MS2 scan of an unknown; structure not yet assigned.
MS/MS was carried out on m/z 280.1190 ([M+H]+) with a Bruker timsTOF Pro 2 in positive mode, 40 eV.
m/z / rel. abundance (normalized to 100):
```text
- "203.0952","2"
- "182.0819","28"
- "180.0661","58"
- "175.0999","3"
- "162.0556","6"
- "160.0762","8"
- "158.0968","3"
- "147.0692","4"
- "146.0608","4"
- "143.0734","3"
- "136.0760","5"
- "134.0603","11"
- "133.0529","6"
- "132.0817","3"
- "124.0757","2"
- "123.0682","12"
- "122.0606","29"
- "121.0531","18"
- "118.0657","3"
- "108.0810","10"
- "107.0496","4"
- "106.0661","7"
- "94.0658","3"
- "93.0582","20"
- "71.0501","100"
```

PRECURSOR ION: C14H18NO5+
FRAGMENTS: 182.0819 C9H12NO3+; 180.0661 C9H10NO3+; 122.0606 C7H8NO+; 93.0582 C6H7N+; 71.0501 C4H7O+
FORMULA: C14H17NO5
SMILES: Cc1cc(OCC(=O)O)ccc1NC(=O)C1CCCO1
